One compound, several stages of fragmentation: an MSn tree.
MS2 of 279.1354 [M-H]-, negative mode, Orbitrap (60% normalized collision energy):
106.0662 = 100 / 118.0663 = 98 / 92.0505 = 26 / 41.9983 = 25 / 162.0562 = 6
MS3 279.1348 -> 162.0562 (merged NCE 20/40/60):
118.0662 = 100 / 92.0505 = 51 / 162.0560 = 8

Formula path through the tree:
C14H19N2O4- -(C5H11NO2)-> C9H8NO2-
What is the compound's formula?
C14H20N2O4
Molecular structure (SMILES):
Cc1cc(CC(NC(=O)OC(C)(C)C)C(=O)O)ccn1
